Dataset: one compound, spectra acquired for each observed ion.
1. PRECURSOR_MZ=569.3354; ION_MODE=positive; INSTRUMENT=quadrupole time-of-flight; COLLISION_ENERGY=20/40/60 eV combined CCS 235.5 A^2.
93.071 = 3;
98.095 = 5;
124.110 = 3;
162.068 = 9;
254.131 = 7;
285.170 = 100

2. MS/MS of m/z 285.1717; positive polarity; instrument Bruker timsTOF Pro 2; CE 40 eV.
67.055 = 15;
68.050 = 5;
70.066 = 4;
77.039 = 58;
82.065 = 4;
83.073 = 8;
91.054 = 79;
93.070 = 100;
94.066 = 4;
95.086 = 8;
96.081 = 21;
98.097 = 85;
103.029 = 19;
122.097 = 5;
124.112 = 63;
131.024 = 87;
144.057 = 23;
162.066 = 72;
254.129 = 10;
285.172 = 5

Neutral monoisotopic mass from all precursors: 284.1641 from 569.3354 as [2M+H]+, 284.1644 from 285.1717 as [M+H]+.
Molecular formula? C16H20N4O. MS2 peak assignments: from the [2M+H]+ precursor, 285.170 C16H21N4O+; 254.131 C15H16N3O+; 162.068 C8H8N3O+; 98.095 C6H12N+; 93.071 C7H9+. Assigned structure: CN(C(=O)c1cnccc1C#N)C1CC2CCC(C1)N2C. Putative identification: 4-cyano-N-methyl-N-{8-methyl-8-azabicyclo[3.2.1]octan-3-yl}pyridine-3-carboxamide.
